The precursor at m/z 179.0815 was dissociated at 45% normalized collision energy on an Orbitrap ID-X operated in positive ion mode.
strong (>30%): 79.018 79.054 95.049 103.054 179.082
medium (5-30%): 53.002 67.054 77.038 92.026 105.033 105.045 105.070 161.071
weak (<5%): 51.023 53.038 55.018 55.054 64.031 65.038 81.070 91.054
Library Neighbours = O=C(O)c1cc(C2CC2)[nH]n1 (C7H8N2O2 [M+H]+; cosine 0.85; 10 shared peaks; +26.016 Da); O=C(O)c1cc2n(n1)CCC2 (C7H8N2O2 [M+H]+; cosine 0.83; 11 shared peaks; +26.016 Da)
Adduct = [M+H]+
Formula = C9H10N2O2
Precursor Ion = C9H11N2O2+
Fragments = 161.071 C9H9N2O+; 105.045 C6H5N2+; 67.054 C5H7+
Neutral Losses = H2O (water) to 161.071
Groups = carboxylic acid; pyrazole
Smiles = C1CC12Cc1cc(C(=O)O)nn1C2
